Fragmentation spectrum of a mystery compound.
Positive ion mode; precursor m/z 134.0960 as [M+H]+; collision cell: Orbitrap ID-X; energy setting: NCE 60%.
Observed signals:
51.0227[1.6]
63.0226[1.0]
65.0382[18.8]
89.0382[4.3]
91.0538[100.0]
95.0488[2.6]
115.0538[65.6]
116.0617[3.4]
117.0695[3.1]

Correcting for [M+H]+, the parent compound comes out at 134.0960 - 1.0073 = 133.0887 Da.
No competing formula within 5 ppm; C9H11N fits at -3.2 ppm with RDBE 5.
The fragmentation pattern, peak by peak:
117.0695 C9H9+, loss of ammonia (H3N)
116.0617 C9H8+, loss of H4N
91.0538 C7H7+, loss of C2H5N; benzyl/tropylium
89.0382 C7H5+, loss of C2H7N
Verdict: NC1CC1c1ccccc1 (formula C9H11N).
Stereoisomers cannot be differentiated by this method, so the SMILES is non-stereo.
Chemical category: Organonitrogen compounds / Amines
